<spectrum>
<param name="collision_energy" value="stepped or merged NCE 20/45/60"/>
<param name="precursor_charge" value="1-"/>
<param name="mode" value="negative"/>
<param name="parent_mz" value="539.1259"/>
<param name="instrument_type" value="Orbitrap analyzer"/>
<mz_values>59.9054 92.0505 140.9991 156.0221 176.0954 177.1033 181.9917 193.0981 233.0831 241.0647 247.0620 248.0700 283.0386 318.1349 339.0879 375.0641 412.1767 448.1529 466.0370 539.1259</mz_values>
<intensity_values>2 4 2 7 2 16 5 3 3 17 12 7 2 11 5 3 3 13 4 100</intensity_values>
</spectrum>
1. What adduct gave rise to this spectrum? [M-H]-
2. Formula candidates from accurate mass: C25H25ClN6O4S (-2.7 ppm), C21H26ClF4N4O4P (+2.9 ppm), C24H23F3N2O9 (-4.4 ppm); 333 CHNOPSFCl formulas within 5 ppm
3. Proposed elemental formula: C25H25ClN6O4S
4. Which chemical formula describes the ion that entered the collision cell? C25H24ClN6O4S-
5. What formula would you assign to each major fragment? 181.9917 C7H4NO3S-, 177.1033 C10H13N2O-, 156.0221 C7H7ClNO-
6. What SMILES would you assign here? COc1ccc(Cl)c(Nc2nc3ccccc3nc2NS(=O)(=O)c2cccc(NC(=O)C(C)(C)N)c2)c1
7. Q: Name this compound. Pilaralisib
